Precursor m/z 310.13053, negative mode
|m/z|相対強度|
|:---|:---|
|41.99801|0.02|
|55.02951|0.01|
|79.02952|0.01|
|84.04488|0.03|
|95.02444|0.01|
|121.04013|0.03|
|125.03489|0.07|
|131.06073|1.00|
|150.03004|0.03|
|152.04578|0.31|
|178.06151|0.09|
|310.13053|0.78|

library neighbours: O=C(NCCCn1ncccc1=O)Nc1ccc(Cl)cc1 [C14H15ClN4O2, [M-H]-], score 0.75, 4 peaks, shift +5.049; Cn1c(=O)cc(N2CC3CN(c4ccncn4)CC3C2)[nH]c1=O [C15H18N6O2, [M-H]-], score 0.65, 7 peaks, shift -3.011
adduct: [M-H]-
formula: C16H17N5O2
fragments: 178.06151 C8H8N3O2-; 152.04578 C6H6N3O2-; 131.06073 C8H7N2-; 125.03489 C5H5N2O2-
groups: benzene ring; imidazole; pyrimidine
smiles: c1c(N2CC(n3c(C)nc4ccccc43)C2)[nH]c(=O)n(C)c1=O
instrument: Orbitrap ID-X
collision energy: NCE 20/30/45/60 merged
